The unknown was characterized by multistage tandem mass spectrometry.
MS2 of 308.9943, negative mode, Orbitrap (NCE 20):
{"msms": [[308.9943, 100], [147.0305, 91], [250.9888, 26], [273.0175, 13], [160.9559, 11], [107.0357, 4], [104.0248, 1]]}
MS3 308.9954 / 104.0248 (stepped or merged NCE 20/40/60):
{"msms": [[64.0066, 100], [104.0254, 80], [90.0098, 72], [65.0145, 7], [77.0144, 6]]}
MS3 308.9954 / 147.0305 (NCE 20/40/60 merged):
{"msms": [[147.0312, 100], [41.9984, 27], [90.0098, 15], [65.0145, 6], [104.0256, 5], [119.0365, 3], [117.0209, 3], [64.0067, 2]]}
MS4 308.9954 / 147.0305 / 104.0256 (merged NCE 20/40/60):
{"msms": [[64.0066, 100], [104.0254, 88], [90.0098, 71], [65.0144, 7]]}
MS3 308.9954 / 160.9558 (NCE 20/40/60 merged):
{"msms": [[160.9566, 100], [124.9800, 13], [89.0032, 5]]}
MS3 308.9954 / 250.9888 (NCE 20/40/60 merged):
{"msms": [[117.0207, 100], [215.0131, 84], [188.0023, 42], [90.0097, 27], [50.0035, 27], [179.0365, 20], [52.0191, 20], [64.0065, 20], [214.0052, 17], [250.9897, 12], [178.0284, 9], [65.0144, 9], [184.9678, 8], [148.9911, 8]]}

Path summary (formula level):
C12H7Cl2N4O2-, minus C7H5Cl2NO2 gives C5H2N3-
C12H7Cl2N4O2-, minus C6H4Cl2O gives C6H3N4O-, minus CHNO gives C5H2N3-
C12H7Cl2N4O2-, minus C6H4N4O gives C6H3Cl2O-
C12H7Cl2N4O2-, minus C2H2O2 gives C10H5Cl2N4-
Which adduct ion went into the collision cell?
[M-H]-
Neutral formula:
C12H8Cl2N4O2
Give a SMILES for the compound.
Clc1cc(Cl)ccc1OCC(=O)Nc1[nH]ncc1C#N
